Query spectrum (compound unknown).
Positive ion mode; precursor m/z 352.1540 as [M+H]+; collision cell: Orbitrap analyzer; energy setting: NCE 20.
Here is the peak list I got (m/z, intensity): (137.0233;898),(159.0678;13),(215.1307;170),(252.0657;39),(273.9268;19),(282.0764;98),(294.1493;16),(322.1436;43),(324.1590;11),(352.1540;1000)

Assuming [M+H]+, subtracting the adduct gives 352.1540 - 1.0073 = 351.1467 Da for the neutral.
Tolerance 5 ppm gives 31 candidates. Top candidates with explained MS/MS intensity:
C11H19F2N7O4 +0.2 ppm, 99%
C19H23F2NOS -0.3 ppm, 97%
C21H21NO4 -1.0 ppm, 99%
C12H23FN5O4P -1.3 ppm, 99%
Equal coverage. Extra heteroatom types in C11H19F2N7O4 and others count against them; C21H21NO4 stands (-1.0 ppm, RDBE 12).
Fragment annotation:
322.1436 C20H20NO3+, loss of formaldehyde (CH2O)
282.0764 C16H12NO4+, loss of C5H10
252.0657 C15H10NO3+, loss of C6H12O
215.1307 C14H17NO+, loss of C7H5O3
137.0233 C7H5O3+, loss of C14H17NO
The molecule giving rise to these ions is CCCCCN1C(=O)C2(COc3cc4c(cc32)OCO4)c2ccccc21 (C21H21NO4).
